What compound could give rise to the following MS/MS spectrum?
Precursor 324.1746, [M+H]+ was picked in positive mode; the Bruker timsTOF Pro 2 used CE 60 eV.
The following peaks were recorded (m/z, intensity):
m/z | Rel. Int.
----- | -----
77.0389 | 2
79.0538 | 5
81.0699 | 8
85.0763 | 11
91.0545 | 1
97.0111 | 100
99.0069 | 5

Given [M+H]+, one obtains M = 324.1746 - 1.0073 = 323.1673 Da.
27 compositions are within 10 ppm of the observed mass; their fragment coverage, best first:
C16H25N3O2S +1.8 ppm, 100%
C14H24F3N3S +9.3 ppm, 100%
C11H23F2N7S -9.4 ppm, 100%
C13H23F2N3O4 +5.1 ppm, 97%
The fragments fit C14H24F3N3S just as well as C16H25N3O2S, but the true formula is C16H25N3O2S (+1.8 ppm, RDBE 6).
What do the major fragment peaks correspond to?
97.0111 C5H5S+, loss of C11H21N3O2
85.0763 C4H9N2+, loss of C12H17NO2S
81.0699 C6H9+, loss of C10H17N3O2S
79.0538 C6H7+, loss of C10H19N3O2S
Which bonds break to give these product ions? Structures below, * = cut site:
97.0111 *Cc1cccs1
The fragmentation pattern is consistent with O=C(CN1CCNCCC12CCOCC2)NCc1cccs1, formula C16H25N3O2S.
